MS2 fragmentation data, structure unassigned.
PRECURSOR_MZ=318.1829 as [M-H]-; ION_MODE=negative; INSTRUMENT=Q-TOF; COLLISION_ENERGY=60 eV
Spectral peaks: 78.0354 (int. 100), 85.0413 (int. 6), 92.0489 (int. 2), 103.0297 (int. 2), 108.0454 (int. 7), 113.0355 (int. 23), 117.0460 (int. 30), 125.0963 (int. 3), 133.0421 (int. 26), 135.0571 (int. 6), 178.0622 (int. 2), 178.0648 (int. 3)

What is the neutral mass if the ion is [M-H]-? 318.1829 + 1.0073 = 319.1902 Da.
Entry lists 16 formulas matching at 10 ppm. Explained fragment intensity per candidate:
C14H26FN3O4 -1.7 ppm, 81%
C17H25N3O3 +1.8 ppm, 100%
C15H22FN7 -5.9 ppm, 72%
C10H22FN9O2 +6.7 ppm, 82%
Fragment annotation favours C17H25N3O3, with a +1.8 ppm error and RDBE of 7.
Fragment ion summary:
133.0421 C7H5N2O-, loss of C10H19NO2
117.0460 C7H5N2-, loss of C10H19NO3
113.0355 C4H5N2O2-, loss of C13H19NO
108.0454 C6H6NO-, loss of C11H18N2O2
78.0354 C5H4N-, loss of C12H20N2O3
Record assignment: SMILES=CC(O)(CNC(=O)CNC(=O)c1cccnc1)C1CCCCC1; formula=C17H25N3O3
Similar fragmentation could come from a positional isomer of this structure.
